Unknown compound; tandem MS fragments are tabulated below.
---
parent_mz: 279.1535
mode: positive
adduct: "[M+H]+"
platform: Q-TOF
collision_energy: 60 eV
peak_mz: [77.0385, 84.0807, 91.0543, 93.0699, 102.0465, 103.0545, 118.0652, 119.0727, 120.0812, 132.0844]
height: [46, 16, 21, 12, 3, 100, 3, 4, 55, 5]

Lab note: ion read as [M+H]+, so M = 279.1535 - 1.0073 = 278.1462 Da.
Neutral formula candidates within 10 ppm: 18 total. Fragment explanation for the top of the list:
C20H19F -3.1 ppm, 68%
C15H22N2OS +3.4 ppm, 100%
C17H20F2O -7.2 ppm, 68%
C17H23ClO +8.9 ppm, 68%
C16H23O2P +9.6 ppm, 68%
Under C15H22N2OS, m/z 120.0812 reads as C8H10N+; under C20H19F it has no valid formula.
The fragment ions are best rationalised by C15H22N2OS (delta +3.4 ppm, RDBE 6).
Explaining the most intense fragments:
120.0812 C8H10N+, loss of C7H13NOS; phenylalanine immonium
103.0545 C8H7+, loss of C7H16N2OS
91.0543 C7H7+, loss of C8H16N2OS; benzyl/tropylium
84.0807 C5H10N+, loss of C10H13NOS
77.0385 C6H5+, loss of C9H18N2OS; phenyl
The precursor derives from (2S)-2-amino-1-{3-[(methylsulfanyl)methyl]pyrrolidin-1-yl}-3-phenylpropan-1-one (C15H22N2OS), SMILES c1(CC(N)C(=O)N2CCC(CSC)C2)ccccc1.
